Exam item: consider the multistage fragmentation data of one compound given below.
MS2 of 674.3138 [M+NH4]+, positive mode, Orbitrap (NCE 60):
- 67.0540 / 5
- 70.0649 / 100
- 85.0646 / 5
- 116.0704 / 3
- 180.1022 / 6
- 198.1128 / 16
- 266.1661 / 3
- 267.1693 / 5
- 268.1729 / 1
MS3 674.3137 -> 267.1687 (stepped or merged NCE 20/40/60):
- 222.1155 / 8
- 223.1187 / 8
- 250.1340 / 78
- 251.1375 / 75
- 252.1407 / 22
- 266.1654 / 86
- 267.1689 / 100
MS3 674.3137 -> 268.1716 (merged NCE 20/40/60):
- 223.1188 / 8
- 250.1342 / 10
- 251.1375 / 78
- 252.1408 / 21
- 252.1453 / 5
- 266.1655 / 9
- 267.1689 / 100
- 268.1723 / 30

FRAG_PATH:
C30H48N3O14+ -(C16H25NO11)-> C14H23N2O3+
What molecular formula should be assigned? C30H44N2O14
Annotated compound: amyloid P-IN-1
Elucidated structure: C1CC(OC(=O)OCOC(=O)C2CCCN2C(=O)CCCCC(=O)N2CCCC2C(=O)OCOC(=O)OC2CCOCC2)CCO1
